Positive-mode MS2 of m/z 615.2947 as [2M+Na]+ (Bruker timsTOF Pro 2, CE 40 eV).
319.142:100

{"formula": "C18H20N2O2", "fragments": "319.142 C18H20N2NaO2+"}
